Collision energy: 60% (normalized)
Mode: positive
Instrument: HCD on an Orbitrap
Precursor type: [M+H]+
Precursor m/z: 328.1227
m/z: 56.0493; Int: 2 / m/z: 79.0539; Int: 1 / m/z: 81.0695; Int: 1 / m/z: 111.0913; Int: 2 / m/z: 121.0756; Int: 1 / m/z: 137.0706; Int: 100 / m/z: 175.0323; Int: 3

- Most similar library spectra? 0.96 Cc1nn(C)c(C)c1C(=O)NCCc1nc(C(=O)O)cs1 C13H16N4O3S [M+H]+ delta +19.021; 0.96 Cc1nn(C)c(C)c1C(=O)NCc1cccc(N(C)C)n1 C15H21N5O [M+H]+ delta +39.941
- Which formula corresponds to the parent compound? C16H17N5OS
- Main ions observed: 175.0323 C9H7N2S+, 137.0706 C7H9N2O+
- Propose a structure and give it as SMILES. Cc1nn(C)c(C)c1C(=O)NCc1nccnc1-c1ccsc1
